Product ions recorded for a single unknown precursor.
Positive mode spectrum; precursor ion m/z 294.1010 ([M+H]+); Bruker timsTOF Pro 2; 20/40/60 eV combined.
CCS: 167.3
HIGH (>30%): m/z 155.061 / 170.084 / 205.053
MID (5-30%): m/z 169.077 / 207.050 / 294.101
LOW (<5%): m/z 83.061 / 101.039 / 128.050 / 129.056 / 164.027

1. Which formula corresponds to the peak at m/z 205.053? C11H10ClN2+
2. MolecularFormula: C14H16ClN3O2
3. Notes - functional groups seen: amide; methoxy; benzene ring; imidazole; aryl chloride
4. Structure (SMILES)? O(C)CC(=O)NC(c1ccc(Cl)cc1)c1nccn1C
5. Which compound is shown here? N-[(4-chlorophenyl)(1-methyl-1H-imidazol-2-yl)methyl]-2-methoxyacetamide
